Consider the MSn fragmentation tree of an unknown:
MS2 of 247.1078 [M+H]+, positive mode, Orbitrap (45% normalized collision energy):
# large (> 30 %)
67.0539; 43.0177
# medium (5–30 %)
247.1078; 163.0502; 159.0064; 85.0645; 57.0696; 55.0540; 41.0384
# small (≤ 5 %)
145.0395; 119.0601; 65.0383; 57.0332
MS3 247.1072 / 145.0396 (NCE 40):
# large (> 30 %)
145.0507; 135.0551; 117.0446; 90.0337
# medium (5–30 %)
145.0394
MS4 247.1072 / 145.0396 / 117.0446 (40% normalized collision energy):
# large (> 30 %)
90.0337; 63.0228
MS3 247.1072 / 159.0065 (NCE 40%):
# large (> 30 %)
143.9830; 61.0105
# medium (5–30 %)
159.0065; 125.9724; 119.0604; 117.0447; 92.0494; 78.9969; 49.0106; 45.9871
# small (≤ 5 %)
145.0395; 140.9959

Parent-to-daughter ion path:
C13H15N2O3+, minus C5H10O2 gives C8H5N2O+, minus CO gives C7H5N2+
Neutral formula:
C13H14N2O3
Can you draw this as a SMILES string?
O=C(O)c1ccc2c(c1)ncn2CC1CCCO1
